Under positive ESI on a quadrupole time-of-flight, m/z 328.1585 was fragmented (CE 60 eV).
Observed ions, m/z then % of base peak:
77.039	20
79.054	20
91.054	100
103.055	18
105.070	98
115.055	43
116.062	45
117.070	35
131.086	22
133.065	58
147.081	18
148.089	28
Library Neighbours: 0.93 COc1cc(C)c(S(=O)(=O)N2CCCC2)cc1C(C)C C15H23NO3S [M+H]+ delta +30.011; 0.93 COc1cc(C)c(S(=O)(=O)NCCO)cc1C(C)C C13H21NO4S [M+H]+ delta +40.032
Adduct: [M+H]+
Formula: C16H25NO4S
Precursor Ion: C16H26NO4S+
Diagnostic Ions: 91.054 = benzyl/tropylium; 77.039 = phenyl
Name: 4-methoxy-2-methyl-N-[(oxolan-2-yl)methyl]-5-(propan-2-yl)benzene-1-sulfonamide
Smiles: C1(CNS(=O)(=O)c2cc(C(C)C)c(OC)cc2C)CCCO1
